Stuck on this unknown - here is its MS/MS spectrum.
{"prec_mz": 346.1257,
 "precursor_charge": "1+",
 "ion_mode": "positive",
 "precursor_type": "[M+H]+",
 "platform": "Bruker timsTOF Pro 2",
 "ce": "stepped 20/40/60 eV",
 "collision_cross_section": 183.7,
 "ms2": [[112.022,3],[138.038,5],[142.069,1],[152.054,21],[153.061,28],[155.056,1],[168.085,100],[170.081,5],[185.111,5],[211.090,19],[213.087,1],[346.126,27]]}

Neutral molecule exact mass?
345.1181
Write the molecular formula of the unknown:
C14H23N3O3S2
How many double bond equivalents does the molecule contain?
5
Which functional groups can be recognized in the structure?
sulfone, urea, thiazole
Top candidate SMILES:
O=C(NC1CCS(=O)(=O)C1)NC(C)c1nc(C(C)(C)C)cs1
Name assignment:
1-[1-(4-tert-butyl-1,3-thiazol-2-yl)ethyl]-3-(1,1-dioxo-1lambda6-thiolan-3-yl)urea
